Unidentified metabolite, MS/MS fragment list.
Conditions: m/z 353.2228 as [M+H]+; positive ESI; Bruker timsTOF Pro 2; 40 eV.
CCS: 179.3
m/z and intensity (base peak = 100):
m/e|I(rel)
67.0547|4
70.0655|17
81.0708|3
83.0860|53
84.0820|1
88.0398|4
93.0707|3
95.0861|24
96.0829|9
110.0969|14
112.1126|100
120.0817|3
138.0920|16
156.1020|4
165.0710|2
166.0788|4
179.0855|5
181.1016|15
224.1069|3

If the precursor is [M+H]+, then M = 353.2228 - 1.0073 = 352.2155 Da.
31 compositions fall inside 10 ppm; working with C22H28N2O2 (+1.3 ppm; RDBE 10).
What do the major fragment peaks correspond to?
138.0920 C8H12NO+, loss of C14H17NO
112.1126 C7H14N+, loss of C15H15NO2
95.0861 C7H11+, loss of C15H18N2O2
83.0860 C6H11+, loss of C16H18N2O2
70.0655 C4H8N+, loss of C18H21NO2
Fragmentation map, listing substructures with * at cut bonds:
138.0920 *C(=O)N1CCCC(*)(C)CC1
112.1126 *N1CCCC(*)(C)CC1
Correct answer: CC1(O)CCCN(C(=O)NCCc2cccc(-c3ccccc3)c2)CC1 with formula C22H28N2O2
